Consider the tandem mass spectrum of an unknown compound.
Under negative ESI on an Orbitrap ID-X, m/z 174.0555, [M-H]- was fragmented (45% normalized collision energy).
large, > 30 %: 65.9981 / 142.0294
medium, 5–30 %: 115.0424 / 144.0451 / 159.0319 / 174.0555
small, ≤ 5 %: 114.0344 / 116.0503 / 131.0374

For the [M-H]- case the neutral comes to 174.0555 + 1.0073 = 175.0628 Da.
Got 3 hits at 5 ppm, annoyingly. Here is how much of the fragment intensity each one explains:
C5H10ClN5 +1.7 ppm, 2%
C10H9NO2 -3.2 ppm, 100%
C5H9F4NO +4.3 ppm, 0%
Alternative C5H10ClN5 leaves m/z 142.0294 unexplained; C10H9NO2 annotates it as C9H4NO-.
C10H9NO2 (-3.2 ppm, RDBE 7) gives the best fit to the product ions.
Explaining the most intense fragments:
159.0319 C9H5NO2-, loss of a methyl radical (CH3)
144.0451 C9H6NO-, loss of formaldehyde (CH2O)
142.0294 C9H4NO-, loss of methanol (CH4O)
115.0424 C8H5N-, loss of C2H3O2
114.0344 C8H4N-, loss of C2H4O2
Annotated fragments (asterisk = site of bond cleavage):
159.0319 *OC(=O)c1c[nH]c2ccccc12
144.0451 *C(=O)c1c[nH]c2ccccc12
142.0294 *C(=O)c1c[nH]c2ccccc12
115.0424 *c1c[nH]c2ccccc12
Final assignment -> Methyl indole-3-carboxylate, C10H9NO2, COC(=O)c1c[nH]c2ccccc12
Can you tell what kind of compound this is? Organoheterocyclic compounds > Indoles and derivatives > Indolecarboxylic acids and derivatives
